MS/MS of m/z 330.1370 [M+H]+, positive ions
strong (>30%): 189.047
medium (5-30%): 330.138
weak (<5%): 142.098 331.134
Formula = C16H16FN5O2
Precursor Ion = C16H17FN5O2+
Smiles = Cc1noc(CCCNC(=O)c2c[nH]nc2-c2ccccc2F)n1
Instrument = Bruker timsTOF Pro 2
Collision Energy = 20 eV
Ccs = 175.6
